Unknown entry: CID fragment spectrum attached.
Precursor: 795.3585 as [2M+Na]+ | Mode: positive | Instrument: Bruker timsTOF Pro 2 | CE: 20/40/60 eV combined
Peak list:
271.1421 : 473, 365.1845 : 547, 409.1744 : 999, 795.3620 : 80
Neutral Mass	386.1842
Precursor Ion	C42H52N4NaO10+
Formula	C21H26N2O5
Groups	carboxylic acid; amide; methoxy; benzene ring
Smiles	COc1ccc(NC(=O)C2(C(=O)O)CC=CC2)cc1NC(=O)C1CCCCC1
